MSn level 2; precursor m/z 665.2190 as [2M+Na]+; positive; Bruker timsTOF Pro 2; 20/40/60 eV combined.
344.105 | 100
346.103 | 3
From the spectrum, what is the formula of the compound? C15H19N3O3S.
